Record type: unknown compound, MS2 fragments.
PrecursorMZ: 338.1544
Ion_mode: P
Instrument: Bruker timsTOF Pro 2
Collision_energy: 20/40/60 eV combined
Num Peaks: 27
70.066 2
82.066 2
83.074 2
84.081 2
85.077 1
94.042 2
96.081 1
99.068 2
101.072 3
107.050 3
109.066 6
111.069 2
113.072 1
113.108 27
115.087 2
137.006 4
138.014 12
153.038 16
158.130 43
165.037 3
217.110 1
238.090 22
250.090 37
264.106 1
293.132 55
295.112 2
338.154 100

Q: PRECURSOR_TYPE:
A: [M+H]+
Q: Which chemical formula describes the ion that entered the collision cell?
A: C16H24N3O3S+
Q: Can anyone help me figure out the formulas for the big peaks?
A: 293.132 C15H21N2O2S+; 250.090 C13H16NO2S+; 238.090 C12H16NO2S+; 158.130 C7H16N3O+; 153.038 C8H9OS+; 137.006 C7H5OS+; 113.108 C6H13N2+; 109.066 C7H9O+
Q: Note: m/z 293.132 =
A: C15H21N2O2S+
Q: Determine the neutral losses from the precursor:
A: CH3NO (formamide (or NH3 + CO)) to 293.132
Q: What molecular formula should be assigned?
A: C16H23N3O3S
Q: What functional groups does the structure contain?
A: amide; methoxy; tertiary amine; thioether; benzene ring
Q: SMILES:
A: COc1cccc(SCC(=O)N2CCCN(CC(N)=O)CC2)c1
